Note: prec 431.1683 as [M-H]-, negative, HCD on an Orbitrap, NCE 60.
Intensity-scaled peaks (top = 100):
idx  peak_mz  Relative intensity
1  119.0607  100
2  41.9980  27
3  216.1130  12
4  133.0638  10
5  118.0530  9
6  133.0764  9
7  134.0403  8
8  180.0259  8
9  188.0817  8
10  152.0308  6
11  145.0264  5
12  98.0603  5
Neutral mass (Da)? 432.1773. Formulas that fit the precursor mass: C22H28F4O2S (+2.2 ppm), C13H33N6O4PS2 (+3.1 ppm), C22H23F3N4O2 (-4.0 ppm); 85 CHNOPSFCl formulas within 5 ppm. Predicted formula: C22H23F3N4O2. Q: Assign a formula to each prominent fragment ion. 216.1130 C12H14N3O-, 133.0764 C8H9N2-, 133.0638 C7H7N3-, 119.0607 C7H7N2-, 41.9980 CNO-. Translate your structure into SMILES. Cc1cc(-c2nnc(C3CCC3)o2)c(C)n1CC(=O)NCc1ccccc1C(F)(F)F.
